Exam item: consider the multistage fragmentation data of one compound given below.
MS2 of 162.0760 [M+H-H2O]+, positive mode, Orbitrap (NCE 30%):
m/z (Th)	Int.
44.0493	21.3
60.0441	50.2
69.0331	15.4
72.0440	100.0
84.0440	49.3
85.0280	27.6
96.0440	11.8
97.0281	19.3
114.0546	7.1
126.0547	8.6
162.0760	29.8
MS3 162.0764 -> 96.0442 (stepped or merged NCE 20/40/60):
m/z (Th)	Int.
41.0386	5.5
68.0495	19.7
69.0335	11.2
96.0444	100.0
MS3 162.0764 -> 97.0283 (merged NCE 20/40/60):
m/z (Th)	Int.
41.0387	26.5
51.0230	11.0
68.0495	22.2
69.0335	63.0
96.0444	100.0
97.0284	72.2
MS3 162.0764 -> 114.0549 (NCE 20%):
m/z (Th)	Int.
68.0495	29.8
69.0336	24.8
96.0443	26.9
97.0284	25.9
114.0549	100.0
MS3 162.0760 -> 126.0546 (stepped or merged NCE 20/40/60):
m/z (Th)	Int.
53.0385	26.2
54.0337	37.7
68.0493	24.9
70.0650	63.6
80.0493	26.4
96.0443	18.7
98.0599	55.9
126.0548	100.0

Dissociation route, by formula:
C6H12NO4+ -(CH6O3)-> C5H6NO+
C6H12NO4+ -(CH7NO2)-> C5H5O2+
C6H12NO4+ -(CH4O2)-> C5H8NO2+
C6H12NO4+ -(H4O2)-> C6H8NO2+
Q: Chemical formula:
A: C6H13NO5
Q: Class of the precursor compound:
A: Organooxygen compounds / Carbohydrates and carbohydrate conjugates
Q: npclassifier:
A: Carbohydrates; Aminosugars and aminoglycosides
Q: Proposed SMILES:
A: NC(C=O)C(O)C(O)C(O)CO
Q: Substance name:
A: 2-Amino-2-deoxymannose
Q: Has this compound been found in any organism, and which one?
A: Escherichia coli
